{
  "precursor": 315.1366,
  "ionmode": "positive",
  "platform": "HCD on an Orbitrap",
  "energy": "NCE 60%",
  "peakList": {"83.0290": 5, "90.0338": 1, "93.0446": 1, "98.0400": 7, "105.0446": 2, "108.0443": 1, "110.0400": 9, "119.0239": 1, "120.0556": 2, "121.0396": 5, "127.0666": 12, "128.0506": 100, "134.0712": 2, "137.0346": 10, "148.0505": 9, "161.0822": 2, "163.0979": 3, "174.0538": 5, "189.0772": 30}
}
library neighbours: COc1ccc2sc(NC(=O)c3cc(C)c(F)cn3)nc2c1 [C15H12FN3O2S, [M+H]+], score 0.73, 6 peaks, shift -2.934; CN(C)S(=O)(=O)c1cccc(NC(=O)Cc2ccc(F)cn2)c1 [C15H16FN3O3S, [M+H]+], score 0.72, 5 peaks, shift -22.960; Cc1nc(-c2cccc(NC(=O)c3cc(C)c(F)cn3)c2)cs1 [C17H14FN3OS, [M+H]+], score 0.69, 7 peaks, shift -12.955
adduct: [M+H]+
formula: C15H15FN6O
groups: urea; pyridine; pyrazole; aryl fluoride
smiles: Cc1nn(C)c2ncc(NC(=O)NCc3ncccc3F)cc12
